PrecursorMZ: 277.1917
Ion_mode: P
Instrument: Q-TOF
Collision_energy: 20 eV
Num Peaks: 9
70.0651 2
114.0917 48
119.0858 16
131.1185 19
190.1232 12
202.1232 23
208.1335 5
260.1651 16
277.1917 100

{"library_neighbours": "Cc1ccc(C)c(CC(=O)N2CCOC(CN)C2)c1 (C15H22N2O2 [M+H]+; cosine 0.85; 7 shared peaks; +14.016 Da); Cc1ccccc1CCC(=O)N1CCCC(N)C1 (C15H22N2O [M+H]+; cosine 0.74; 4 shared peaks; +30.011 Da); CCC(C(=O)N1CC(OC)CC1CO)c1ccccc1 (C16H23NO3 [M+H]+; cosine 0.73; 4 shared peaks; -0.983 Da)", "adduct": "[M+H]+", "formula": "C16H24N2O2", "rdbe": "6", "smiles": "Cc1ccc(C)c(CC(=O)N2CCOC(C(C)N)C2)c1"}
